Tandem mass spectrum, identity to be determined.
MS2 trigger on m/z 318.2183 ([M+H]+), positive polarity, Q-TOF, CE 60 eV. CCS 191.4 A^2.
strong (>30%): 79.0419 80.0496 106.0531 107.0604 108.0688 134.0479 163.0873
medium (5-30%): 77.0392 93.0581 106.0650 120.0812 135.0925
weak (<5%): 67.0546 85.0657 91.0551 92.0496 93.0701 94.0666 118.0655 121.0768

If [M+H]+ is correct, the neutral compound is 318.2183 - 1.0073 = 317.2110 Da.
Formula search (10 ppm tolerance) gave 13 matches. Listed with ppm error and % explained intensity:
C11H27N9S 0.0 ppm, 77%
C18H27N3O2 +2.2 ppm, 100%
C11H24FN9O +7.1 ppm, 92%
C13H25F2N7 -9.2 ppm, 77%
C18H27N3O2 (+2.2 ppm, RDBE 7) gives the best fit to the product ions.
Fragments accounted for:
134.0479 C7H6N2O+, loss of C11H22NO
108.0688 C6H8N2+, loss of C12H20NO2
107.0604 C6H7N2+, loss of C12H21NO2
106.0531 C6H6N2+, loss of C12H22NO2
79.0419 C5H5N+, loss of C13H23N2O2
Explained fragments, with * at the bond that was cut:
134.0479 *C(=O)NC(*)c1ccncc1
108.0688 *NC(*)c1ccncc1
107.0604 *NC(*)c1ccncc1
106.0531 *NC(*)c1ccncc1
All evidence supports C18H27N3O2 with the connectivity CCC(NC(=O)NC1CCOC2(CCCC2)C1)c1ccncc1.
